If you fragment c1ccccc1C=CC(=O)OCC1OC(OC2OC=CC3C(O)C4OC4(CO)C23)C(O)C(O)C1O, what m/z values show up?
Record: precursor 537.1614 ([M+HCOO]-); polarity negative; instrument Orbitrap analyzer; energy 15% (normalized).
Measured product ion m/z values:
strong (over 30%): 147.045 [C9H7O2-] / 199.061 [C9H11O5-] / 491.155 [C24H27O11-] | medium (5 to 30%): 127.040 [C6H7O3-] / 163.040 [C9H7O3-] / 169.050 [C8H9O4-] / 181.050 [C9H9O4-] / 537.160
